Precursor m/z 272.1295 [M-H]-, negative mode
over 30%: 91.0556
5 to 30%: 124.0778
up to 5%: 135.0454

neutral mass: 273.1365
formula: C16H19NO3
fragments: 135.0454 C8H7O2-, 124.0778 C7H10NO-, 91.0556 C7H7-
smiles: O=C(O)c1cccc(CCNC(=O)C2CC2C2CC2)c1
instrument: Bruker timsTOF Pro 2
collision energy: 40 eV
ccs: 169.5
